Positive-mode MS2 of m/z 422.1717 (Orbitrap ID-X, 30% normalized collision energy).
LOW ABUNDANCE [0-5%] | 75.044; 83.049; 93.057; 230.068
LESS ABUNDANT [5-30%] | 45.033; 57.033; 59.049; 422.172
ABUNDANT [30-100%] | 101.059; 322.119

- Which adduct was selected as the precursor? [M+H]+
- Monoisotopic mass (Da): 421.1638
- Identify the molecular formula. C23H23N3O5
- Rings/DBs: 14
- Structure, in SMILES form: O=c1nc(OCC2COCCO2)cc2n1CCc1cc(OCc3ccccn3)ccc1-2
- Which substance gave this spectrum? GPR84 antagonist 8
